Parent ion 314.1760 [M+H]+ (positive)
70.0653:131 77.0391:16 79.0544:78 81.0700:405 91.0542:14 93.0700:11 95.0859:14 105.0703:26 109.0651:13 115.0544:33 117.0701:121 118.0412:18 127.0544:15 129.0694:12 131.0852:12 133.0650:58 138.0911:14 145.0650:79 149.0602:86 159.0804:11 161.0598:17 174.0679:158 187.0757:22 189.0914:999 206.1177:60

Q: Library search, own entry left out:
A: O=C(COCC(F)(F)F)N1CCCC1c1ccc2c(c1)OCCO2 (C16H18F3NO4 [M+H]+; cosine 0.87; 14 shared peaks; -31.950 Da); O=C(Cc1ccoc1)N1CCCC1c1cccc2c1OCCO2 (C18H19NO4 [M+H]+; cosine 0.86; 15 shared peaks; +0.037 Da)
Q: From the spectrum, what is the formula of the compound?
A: C19H23NO3
Q: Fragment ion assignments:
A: 189.0914 C12H13O2+; 174.0679 C11H10O2+; 149.0602 C9H9O2+; 145.0650 C10H9O+; 117.0701 C9H9+; 81.0700 C6H9+; 79.0544 C6H7+; 70.0653 C4H8N+
Q: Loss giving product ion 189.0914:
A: C7H11NO
Q: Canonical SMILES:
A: O=C(C1CC=CCC1)N1CCCC1c1cccc2c1OCCO2
Q: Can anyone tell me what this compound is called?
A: 1-(cyclohex-3-ene-1-carbonyl)-2-(2,3-dihydro-1,4-benzodioxin-5-yl)pyrrolidine
Q: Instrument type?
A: Bruker timsTOF Pro 2
Q: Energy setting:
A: 40 eV
Q: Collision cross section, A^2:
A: 170.1
